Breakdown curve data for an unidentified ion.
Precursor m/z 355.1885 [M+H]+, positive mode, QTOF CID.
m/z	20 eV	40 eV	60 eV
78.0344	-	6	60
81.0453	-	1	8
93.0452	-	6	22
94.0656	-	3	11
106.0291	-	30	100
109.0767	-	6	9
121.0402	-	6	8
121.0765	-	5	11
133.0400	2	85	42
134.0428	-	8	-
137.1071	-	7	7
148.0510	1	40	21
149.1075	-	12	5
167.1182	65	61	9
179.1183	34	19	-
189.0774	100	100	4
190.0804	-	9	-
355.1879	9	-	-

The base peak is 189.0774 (C9H9N4O+) when the collision energy is low and 106.0291 (C6H4NO+) when it is high.
- Annotated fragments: 189.0774 C9H9N4O+; 179.1183 C10H15N2O+; 167.1182 C9H15N2O+; 149.1075 C9H13N2+; 148.0510 C7H6N3O+; 133.0400 C7H5N2O+; 121.0765 C7H9N2+; 106.0291 C6H4NO+
- Which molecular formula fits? C18H22N6O2
- SMILES: CCn1cc(C2OCCC2CNc2ncccc2-c2nc(C)no2)cn1
